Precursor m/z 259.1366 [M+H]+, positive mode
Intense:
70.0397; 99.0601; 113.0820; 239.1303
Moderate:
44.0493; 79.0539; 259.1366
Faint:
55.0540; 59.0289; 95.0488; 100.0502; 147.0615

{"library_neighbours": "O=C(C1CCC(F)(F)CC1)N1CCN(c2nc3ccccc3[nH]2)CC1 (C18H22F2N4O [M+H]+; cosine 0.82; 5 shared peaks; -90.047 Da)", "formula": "C11H16F2N4O", "fragments": "113.0820 C4H9N4+, 99.0601 C6H8F+, 70.0397 C2H4N3+", "groups": "amide", "smiles": "FC1(F)CCC(C(=O)N(C)Cc2ncn[nH]2)CC1", "instrument": "Orbitrap ID-X", "collision_energy": "stepped or merged NCE 20/30/60"}
